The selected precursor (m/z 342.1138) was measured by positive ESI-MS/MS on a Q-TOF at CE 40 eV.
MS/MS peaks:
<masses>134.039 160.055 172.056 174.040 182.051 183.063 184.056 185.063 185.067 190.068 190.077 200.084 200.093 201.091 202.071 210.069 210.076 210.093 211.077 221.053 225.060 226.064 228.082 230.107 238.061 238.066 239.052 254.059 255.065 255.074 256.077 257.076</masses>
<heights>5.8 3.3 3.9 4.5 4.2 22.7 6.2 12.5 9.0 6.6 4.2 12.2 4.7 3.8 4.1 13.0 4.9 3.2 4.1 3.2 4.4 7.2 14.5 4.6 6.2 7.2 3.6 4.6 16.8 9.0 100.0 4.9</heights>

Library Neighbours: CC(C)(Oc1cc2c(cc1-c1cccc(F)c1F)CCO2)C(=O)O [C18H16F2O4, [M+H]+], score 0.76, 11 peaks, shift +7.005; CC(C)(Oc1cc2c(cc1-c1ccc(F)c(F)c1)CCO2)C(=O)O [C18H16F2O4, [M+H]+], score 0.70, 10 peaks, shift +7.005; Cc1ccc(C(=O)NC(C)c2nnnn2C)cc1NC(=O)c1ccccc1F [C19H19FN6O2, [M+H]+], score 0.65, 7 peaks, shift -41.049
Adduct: [M+H]+
Neutral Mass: 341.1063
Formula: C19H16FNO4
Fragments: 256.077 C15H11FNO2+; 239.052 C15H8FO2+; 238.066 C15H9FNO+; 228.082 C14H11FNO+; 210.069 C14H9FN+; 184.056 C12H7FN+; 182.051 C13H7F+
Rdbe: 12
Smiles: CC(C)(Oc1cc2c(cc1-c1cc(F)cc(C#N)c1)CCO2)C(=O)O
